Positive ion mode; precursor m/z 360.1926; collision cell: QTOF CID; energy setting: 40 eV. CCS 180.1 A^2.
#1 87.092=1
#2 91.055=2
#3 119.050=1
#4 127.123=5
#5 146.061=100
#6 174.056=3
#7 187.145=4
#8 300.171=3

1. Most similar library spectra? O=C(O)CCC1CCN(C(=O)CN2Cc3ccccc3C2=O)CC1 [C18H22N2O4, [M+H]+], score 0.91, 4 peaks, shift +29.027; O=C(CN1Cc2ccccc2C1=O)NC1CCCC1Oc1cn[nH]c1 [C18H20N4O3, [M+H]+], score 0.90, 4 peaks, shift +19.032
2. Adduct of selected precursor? [M+H]+
3. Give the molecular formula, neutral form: C19H25N3O4
4. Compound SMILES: c1ccc2c(c1)C(=O)N(CC(=O)N1CCN(C(C)(C)C(=O)OC)CC1)C2
5. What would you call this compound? methyl 2-methyl-2-{4-[2-(1-oxo-2,3-dihydro-1H-isoindol-2-yl)acetyl]piperazin-1-yl}propanoate
